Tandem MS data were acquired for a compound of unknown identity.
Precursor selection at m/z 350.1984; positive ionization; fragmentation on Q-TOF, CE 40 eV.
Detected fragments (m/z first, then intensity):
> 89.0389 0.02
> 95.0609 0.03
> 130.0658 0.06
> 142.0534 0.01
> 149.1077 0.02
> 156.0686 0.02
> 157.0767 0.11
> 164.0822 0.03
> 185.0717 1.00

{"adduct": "[M+H]+", "formula": "C20H23N5O", "smiles": "Cc1cc(C(=O)N2CCC(c3c[nH]nc3C)CC2)ccc1-n1cccn1"}
